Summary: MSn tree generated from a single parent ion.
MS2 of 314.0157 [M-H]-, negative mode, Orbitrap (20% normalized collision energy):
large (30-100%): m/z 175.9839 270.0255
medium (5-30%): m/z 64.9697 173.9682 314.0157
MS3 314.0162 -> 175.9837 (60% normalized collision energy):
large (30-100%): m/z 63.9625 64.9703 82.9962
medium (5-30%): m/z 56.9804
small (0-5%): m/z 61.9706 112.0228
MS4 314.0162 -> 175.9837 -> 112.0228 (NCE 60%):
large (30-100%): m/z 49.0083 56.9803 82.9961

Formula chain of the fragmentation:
C12H12NO5S2- -(C7H6O3)-> C5H6NO2S2- -(O2S)-> C5H6NS-
formula: C12H13NO5S2
smiles: Cc1oc(C)c(S(=O)(=O)NCc2ccsc2)c1C(=O)O
